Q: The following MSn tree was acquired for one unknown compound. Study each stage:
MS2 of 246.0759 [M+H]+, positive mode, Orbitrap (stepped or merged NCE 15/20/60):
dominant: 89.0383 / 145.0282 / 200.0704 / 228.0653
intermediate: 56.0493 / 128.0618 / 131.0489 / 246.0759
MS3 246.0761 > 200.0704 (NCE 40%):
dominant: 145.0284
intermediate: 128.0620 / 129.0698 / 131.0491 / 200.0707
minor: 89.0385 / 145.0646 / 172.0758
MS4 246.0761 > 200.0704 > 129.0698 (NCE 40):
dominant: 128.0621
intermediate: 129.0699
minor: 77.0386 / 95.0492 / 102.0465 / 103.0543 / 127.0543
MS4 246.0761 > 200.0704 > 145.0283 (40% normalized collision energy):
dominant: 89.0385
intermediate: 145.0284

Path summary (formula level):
C13H12NO4+ -(CH2O2)-> C12H10NO2+ -(C3H5N)-> C9H5O2+
{"formula": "C13H11NO4", "smiles": "O=C(NC1(C(=O)O)CC1)c1cc2ccccc2o1"}
